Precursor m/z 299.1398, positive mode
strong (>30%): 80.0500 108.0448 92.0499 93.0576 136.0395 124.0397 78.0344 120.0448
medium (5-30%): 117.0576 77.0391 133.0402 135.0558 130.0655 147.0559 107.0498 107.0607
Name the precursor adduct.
[M+H]+
Exact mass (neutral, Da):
298.1317
Chemical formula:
C17H18N2O3
Groups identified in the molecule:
carboxylic acid; tertiary amine; benzene ring; pyridine
Output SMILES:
CC1CN(Cc2ncccc2C(=O)O)Cc2ccccc2O1
Instrument:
Bruker timsTOF Pro 2
Energy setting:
60 eV
CCS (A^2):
166.9
